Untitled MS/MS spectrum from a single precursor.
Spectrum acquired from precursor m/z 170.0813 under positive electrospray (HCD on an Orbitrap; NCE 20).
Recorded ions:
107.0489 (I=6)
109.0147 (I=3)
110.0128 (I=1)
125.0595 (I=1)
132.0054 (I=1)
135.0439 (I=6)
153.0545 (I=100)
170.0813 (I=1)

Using [M+H]+, the arithmetic 170.0813 - 1.0073 gives 169.0740 Da for M.
Within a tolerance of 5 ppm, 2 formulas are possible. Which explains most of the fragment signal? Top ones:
C8H11NO3 +0.8 ppm, 91%
C6H13F2NS +2.1 ppm, 85%
Unlike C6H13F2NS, C8H11NO3 can explain m/z 107.0489, namely as C7H7O+.
Fragment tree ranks C8H11NO3 first (+0.8 ppm, RDBE 4).
Interpreting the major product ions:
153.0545 C8H9O3+, loss of ammonia (H3N)
135.0439 C8H7O2+, loss of H5NO
107.0489 C7H7O+, loss of CH5NO2; hydroxybenzyl
Assign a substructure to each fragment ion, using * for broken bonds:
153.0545 *CCc1cc(O)c(O)c(O)c1
Pathway/superclass/class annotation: Alkaloids / Tyrosine alkaloids
Result: 5-Hydroxydopamine | C8H11NO3 | NCCc1cc(O)c(O)c(O)c1
